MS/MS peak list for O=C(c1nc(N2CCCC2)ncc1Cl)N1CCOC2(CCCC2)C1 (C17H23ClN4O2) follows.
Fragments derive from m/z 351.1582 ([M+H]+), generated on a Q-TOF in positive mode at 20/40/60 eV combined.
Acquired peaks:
# dominant (above 30% of base peak)
182.0488 [C8H9ClN3+] 253.0861 [C11H14ClN4O+] 351.1591 [C17H24ClN4O2+]
# intermediate (5-30%)
124.1128 [C8H14N+] 140.0018 [C5H3ClN3+] 209.0597 228.0540 271.0963 [C11H16ClN4O2+] 333.1484 [C17H22ClN4O+]
# minor (below 5%)
81.0706 [C6H9+] 112.9907 [C4H2ClN2+] 254.0844
Collision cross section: 183.9
